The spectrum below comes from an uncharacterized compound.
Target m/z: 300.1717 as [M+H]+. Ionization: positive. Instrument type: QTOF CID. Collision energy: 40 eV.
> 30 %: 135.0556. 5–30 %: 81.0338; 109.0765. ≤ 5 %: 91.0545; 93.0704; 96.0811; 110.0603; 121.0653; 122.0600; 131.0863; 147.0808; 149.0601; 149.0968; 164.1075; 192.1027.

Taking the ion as [M+H]+, the neutral mass is 300.1717 - 1.0073 = 299.1644 Da.
22 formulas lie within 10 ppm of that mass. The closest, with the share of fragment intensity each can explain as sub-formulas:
C14H22FN3O3 -0.3 ppm, 100%
C17H21N3O2 +3.5 ppm, 100%
C14H25N3O2S -7.8 ppm, 100%
C10H18FN9O +8.7 ppm, 96%
Equal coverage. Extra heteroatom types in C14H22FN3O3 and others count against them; C17H21N3O2 stands (+3.5 ppm, RDBE 9).
Main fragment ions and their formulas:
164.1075 C10H14NO+, loss of C7H8N2O
149.0968 C10H13O+, loss of C7H9N3O
149.0601 C9H9O2+, loss of C8H13N3
135.0556 C7H7N2O+, loss of C10H15NO
110.0603 C6H8NO+, loss of C11H14N2O
109.0765 C6H9N2+, loss of C11H13NO2
96.0811 C6H10N+, loss of C11H12N2O2
93.0704 C7H9+, loss of C10H13N3O2
81.0338 C5H5O+, loss of C12H17N3O
Rough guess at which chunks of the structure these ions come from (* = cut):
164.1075 *N1CCC(C)CC1c1ccco1
149.0968 *CCC(C)CC(*)c1ccco1
135.0556 *C(=O)Nc1ccncc1C
109.0765 *Nc1ccncc1C
All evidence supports C17H21N3O2 with the connectivity Cc1cnccc1NC(=O)N1CCC(C)CC1c1ccco1.
